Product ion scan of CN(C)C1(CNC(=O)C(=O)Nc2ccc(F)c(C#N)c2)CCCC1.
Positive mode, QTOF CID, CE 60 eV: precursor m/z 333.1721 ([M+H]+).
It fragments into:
163.0298 6 C8H4FN2O+
137.0514 5 C7H6FN2+
135.0358 27 C7H4FN2+
115.0296 4 C7H3N2+
108.0239 10 C6H3FN+
81.0697 100 C6H9+
79.0540 87 C6H7+
77.0386 19 C6H5+
